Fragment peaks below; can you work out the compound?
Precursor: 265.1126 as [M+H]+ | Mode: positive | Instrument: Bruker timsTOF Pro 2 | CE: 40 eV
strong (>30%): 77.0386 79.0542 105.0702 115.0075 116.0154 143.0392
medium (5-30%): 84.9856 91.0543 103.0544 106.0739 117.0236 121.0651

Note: [M+H]+ assumed; M = 265.1126 - 1.0073 = 264.1053 Da.
Candidates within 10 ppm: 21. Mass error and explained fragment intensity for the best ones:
C9H17FN4O2S -1.1 ppm, 95%
C12H16N4OS +3.2 ppm, 97%
C10H18FN2O3P +5.4 ppm, 72%
C9H14F2N4O3 +7.3 ppm, 83%
C12H16N4OS is favoured by the fragmentation data (+3.2 ppm; RDBE 7).
The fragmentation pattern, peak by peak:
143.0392 C4H7N4S+, loss of C8H10O
115.0075 C2H3N4S+, loss of C10H14O
105.0702 C8H9+, loss of C4H8N4OS
79.0542 C6H7+, loss of C6H10N4OS
77.0386 C6H5+, loss of C6H12N4OS; phenyl
For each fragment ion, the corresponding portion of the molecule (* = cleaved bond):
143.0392 *CCSc1nnc(N)[nH]1
115.0075 *Sc1nnc(N)[nH]1
105.0702 *c1c(C)cccc1C
Taken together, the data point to c1(N)nnc(SCCOc2c(C)cccc2C)[nH]1 (C12H16N4OS).
